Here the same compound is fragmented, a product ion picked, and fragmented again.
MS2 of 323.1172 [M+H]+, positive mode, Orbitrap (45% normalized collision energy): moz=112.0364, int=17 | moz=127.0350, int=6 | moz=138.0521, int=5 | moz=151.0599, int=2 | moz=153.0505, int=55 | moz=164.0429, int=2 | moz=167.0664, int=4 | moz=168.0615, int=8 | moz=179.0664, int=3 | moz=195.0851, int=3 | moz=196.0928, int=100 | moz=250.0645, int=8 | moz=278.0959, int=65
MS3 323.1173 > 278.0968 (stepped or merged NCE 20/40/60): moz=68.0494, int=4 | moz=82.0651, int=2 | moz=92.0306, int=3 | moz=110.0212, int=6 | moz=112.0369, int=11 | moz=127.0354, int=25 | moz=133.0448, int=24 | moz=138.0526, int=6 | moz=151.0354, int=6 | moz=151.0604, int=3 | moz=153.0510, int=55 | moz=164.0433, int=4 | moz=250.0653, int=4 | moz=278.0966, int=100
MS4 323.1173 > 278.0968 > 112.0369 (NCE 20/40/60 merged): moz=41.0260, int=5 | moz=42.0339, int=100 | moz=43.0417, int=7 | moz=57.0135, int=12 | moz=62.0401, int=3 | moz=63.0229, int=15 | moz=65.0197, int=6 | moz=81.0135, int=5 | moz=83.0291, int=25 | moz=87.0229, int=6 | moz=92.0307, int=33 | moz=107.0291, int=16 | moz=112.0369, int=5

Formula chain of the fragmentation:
C14H16F5N2O+ -(CH3NO)-> C13H13F5N+ -(C10H8F2)-> C3H5F3N+
Give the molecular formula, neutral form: C14H15F5N2O
Structure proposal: NC1CCC(c2cccc(F)c2F)CN(CC(F)(F)F)C1=O
